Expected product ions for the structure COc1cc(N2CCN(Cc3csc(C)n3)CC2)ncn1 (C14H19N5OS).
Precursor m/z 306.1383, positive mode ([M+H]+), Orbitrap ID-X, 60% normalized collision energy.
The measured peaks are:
42.0336 3 C2H4N+
44.9792 8
70.0285 3
70.9947 86
109.0759 5
111.0550 68 C5H7N2O+
112.0213 100 C5H6NS+
130.0319 4
137.0709 6 C7H9N2O+
138.0660 3 C6H8N3O+
152.0817 38 C7H10N3O+
178.0977 5 C9H12N3O+
